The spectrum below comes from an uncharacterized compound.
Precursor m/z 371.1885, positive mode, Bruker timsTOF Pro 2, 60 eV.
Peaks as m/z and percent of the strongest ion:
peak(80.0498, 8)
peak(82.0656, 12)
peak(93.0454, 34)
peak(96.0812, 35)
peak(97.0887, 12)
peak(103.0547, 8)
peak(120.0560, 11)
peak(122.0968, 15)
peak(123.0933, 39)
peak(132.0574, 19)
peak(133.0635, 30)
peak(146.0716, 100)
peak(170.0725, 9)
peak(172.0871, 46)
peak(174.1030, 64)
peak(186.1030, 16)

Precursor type [M+H]+; M(neutral) = 371.1885 - 1.0073 = 370.1812 Da.
My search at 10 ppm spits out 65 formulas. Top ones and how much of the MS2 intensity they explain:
C22H27ClN2O +0.1 ppm, 100%
C13H23FN10S +0.1 ppm, 100%
C21H27N2O2P +0.6 ppm, 100%
C20H23FN4O2 +1.9 ppm, 100%
C23H22N4O +5.0 ppm, 100%
Candidates C20H23FN4O2 and C23H22N4O explain the spectrum equally; C20H23FN4O2 is correct (+1.9 ppm, RDBE 11).
Assign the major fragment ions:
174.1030 C10H12N3+, loss of C10H12FNO2
172.0871 C10H10N3+, loss of C10H14FNO2
146.0716 C8H8N3+, loss of C12H16FNO2
133.0635 C9H9O+, loss of C11H15FN4O
96.0812 C6H10N+, loss of C14H14FN3O2
Result: 1-(4-fluorophenoxy)-3-(3-{[1,2,4]triazolo[4,3-a]pyridin-3-yl}piperidin-1-yl)propan-2-ol | C20H23FN4O2 | OC(COc1ccc(F)cc1)CN1CCCC(c2nnc3ccccn23)C1
